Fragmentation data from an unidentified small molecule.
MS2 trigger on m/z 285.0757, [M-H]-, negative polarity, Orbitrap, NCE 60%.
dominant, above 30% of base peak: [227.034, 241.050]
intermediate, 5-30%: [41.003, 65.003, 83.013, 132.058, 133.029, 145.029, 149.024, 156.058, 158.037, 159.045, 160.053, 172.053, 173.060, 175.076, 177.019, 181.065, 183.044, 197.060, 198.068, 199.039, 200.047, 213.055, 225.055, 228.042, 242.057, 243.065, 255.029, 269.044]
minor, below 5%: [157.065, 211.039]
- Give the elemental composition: C16H14O5
- Pathway, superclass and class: Shikimates and Phenylpropanoids / Flavonoids
- Can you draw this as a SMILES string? COc1ccc(C2CC(=O)Oc3cc(O)cc(O)c32)cc1
- Identified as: (4R)-5,7-dihydroxy-4-(4-methoxyphenyl)-3,4-dihydro-2H-1-benzopyran-2-one
- In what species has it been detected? Persicaria perfoliata
